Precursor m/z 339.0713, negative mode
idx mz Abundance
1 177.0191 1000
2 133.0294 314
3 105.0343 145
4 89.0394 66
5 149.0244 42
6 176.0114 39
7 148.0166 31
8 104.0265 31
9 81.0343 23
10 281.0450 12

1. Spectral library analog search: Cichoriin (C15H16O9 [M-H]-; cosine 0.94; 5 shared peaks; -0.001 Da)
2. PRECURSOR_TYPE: [M-H]-
3. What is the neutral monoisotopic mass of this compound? 340.0794
4. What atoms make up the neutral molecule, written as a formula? C15H16O9
5. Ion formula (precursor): C15H15O9-
6. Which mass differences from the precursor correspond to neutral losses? C6H10O5 (an anhydrohexose) to 177.0191
7. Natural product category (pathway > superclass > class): Shikimates and Phenylpropanoids / Coumarins / Simple coumarins
8. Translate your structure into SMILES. O=c1ccc2cc(OC3OC(CO)C(O)C(O)C3O)c(O)cc2o1
9. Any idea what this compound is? Esculin
10. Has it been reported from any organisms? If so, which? Fraxinus ornus, Fraxinus longicuspis, Taraxacum officinale, among others
11. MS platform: Orbitrap ID-X
12. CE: NCE 60
